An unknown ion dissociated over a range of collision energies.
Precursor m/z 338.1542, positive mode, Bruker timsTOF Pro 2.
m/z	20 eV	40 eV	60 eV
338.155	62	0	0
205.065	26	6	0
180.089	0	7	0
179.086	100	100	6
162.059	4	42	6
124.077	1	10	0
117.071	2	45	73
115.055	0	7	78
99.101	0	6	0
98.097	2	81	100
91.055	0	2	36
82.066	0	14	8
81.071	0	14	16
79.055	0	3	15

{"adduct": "[M+H]+", "fragments": "162.059 C6H12NO2S+, 117.071 C9H9+, 115.055 C9H7+, 98.097 C6H12N+, 91.055 C7H7+, 82.066 C5H8N+, 81.071 C6H9+, 79.055 C6H7+", "formula": "C16H23N3O3S", "smiles": "N(C(=O)N1CCC(CS(N)(=O)=O)CC1)C1Cc2ccccc2C1"}
